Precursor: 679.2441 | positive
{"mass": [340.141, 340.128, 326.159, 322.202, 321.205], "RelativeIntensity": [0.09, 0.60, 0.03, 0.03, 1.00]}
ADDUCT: [2M+H]+
FORMULA: C16H16F3N3O2
INSTRUMENT: Bruker timsTOF Pro 2
COLLISION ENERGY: 20 eV
CCS: 241.3
